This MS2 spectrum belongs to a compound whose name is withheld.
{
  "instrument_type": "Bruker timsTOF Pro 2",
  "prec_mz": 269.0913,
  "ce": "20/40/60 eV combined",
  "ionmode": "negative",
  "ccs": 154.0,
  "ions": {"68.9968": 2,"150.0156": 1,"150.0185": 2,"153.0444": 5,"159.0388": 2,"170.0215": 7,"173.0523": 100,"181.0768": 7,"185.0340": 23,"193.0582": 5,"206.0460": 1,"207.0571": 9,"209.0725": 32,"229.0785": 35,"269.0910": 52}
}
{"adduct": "[M-H]-", "neutral_mass": "270.0980", "precursor_ion": "C13H12F3N2O-", "fragments": "229.0785 C13H10FN2O-, 209.0725 C13H9N2O-, 193.0582 C10H7F2N2-, 185.0340 C8H4F3N2-, 181.0768 C12H9N2-, 173.0523 C10H6FN2-, 170.0215 C8H3F3N-, 153.0444 C10H5N2-", "formula": "C13H13F3N2O", "rdbe": "7", "groups": "alcohol, aniline nitrogen, nitrile, benzene ring, trifluoromethyl", "smiles": "FC(F)(F)c1ccc(NC2CCCC2O)cc1C#N"}
